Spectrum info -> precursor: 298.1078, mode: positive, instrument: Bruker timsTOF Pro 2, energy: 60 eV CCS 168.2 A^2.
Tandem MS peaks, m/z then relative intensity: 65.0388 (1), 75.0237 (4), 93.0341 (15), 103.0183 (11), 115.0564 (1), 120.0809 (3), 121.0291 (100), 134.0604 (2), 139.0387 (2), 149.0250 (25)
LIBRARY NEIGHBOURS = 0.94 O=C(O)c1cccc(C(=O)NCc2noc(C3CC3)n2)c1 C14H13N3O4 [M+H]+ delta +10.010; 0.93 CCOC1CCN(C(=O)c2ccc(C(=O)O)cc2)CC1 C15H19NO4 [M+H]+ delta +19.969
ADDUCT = [M+H]+
NEUTRAL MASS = 297.1001
FORMULA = C17H15NO4
PRECURSOR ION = C17H16NO4+
FRAGMENTS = 149.0250 C8H5O3+, 121.0291 C7H5O2+, 103.0183 C7H3O+, 93.0341 C6H5O+, 75.0237 C6H3+
SMILES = Cc1ccc2c(c1)OCCN2C(=O)c1cccc(C(=O)O)c1
